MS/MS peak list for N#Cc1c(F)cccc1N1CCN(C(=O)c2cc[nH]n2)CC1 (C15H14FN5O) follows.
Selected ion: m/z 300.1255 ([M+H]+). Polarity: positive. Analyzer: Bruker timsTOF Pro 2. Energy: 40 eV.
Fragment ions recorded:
intense, 30-100%: 95.025
moderate, 5-30%: 162.072 163.068 189.083 206.110
faint, 0-5%: 151.068 164.082 177.083
CCS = 168.4
